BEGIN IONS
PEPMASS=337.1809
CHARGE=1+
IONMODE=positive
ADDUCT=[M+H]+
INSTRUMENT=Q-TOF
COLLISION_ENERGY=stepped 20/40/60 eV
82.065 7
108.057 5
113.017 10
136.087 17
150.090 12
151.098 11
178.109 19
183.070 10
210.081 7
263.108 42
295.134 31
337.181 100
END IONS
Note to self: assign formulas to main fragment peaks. 295.134 C12H19N6OS+, 263.108 C11H15N6S+, 151.098 C7H11N4+, 136.087 C7H10N3+, 113.017 C4H5N2S+
Provide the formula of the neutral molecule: C15H24N6OS
What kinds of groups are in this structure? methoxy; aniline nitrogen; piperidine
Annotation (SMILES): COCCc1nsc(N2CCC(c3nncn3C(C)C)CC2)n1
